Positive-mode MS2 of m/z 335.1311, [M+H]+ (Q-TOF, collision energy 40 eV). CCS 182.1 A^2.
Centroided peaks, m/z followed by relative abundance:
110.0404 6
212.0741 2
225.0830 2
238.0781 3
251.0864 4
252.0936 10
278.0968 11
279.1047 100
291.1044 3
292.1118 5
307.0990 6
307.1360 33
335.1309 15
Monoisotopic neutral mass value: 334.1230. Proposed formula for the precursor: C19H16FN4O+. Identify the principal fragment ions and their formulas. 307.1360 C18H16FN4+, 307.0990 C17H12FN4O+, 291.1044 C17H12FN4+, 279.1047 C16H12FN4+. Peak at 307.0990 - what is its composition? C17H12FN4O+. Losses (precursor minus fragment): CO (carbon monoxide) to 307.1360; C2H4 (ethylene) to 307.0990. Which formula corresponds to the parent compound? C19H15FN4O. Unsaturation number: 14. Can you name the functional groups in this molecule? benzene ring; imidazole; aryl fluoride. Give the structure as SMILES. c1cc(-c2nc3ccc(F)cc3n2CC)ccc1Oc1cnccn1.
